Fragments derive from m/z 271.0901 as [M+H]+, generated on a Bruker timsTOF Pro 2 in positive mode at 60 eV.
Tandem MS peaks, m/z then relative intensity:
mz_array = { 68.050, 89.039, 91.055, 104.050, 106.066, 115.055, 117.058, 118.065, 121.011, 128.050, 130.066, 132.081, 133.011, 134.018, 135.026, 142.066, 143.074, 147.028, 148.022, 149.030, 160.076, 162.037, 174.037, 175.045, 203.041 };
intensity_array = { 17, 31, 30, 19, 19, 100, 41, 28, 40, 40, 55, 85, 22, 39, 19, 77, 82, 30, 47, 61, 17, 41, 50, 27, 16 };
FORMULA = C15H14N2OS
SMILES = O=C1CCc2cc(-c3csc(C4CC4)n3)ccc2N1
